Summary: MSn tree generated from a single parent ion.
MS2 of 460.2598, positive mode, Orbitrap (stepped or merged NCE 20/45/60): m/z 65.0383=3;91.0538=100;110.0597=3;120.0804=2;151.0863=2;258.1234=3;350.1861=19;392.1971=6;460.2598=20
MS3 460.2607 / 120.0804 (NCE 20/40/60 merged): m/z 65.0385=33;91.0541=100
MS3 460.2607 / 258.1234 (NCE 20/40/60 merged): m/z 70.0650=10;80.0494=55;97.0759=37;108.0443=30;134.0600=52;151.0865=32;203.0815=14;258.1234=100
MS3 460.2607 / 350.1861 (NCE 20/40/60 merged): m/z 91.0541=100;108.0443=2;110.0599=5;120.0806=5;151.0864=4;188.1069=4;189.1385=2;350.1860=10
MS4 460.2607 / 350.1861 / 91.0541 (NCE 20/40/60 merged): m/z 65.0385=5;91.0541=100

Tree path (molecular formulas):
C28H34N3O3+, minus C20H24N2O3 gives C8H10N+
C28H34N3O3+, minus C14H18O gives C14H16N3O2+
C28H34N3O3+, minus C7H10O gives C21H24N3O2+, minus C14H17N3O2 gives C7H7+
{"adduct": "[M+H-H2O]+", "formula": "C28H35N3O4", "name": "1-ACETYL-N-BENZYL-4-(N-CYCLOPENTYL4-METHOXYBENZAMIDO)PIPERIDINE-4-CARBOXAMIDE", "smiles": "COc1ccc(C(=O)N(C2CCCC2)C2(C(=O)NCc3ccccc3)CCN(C(C)=O)CC2)cc1"}
